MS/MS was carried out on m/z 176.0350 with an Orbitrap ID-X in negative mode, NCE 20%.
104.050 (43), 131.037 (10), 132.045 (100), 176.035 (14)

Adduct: [M-H]-
Formula: C9H7NO3
Neutral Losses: CO2 (carbon dioxide) to 132.045
Smiles: C(=O)(O)c1ccc(-c2ccco2)[nH]1
Name: 5-(furan-2-yl)-1H-pyrrole-2-carboxylic acid
